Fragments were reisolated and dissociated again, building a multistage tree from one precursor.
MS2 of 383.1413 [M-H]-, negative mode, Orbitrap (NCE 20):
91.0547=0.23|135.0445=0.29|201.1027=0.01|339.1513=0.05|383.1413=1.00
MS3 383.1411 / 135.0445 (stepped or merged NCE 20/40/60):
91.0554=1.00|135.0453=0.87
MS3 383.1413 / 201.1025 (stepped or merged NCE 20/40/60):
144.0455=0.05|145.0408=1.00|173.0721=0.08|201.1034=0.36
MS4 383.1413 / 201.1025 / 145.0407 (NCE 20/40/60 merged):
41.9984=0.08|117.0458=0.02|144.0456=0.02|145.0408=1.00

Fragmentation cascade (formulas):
C21H20FN2O4-, minus C13H13FN2O2 gives C8H7O2-
C21H20FN2O4-, minus C9H7FO3 gives C12H13N2O-, minus C4H8 gives C8H5N2O-
What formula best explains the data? C21H21FN2O4
Structure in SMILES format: C(=O)(O)c1cccc(CC(=O)NC2CCN(C(=O)c3ccccc3F)CC2)c1
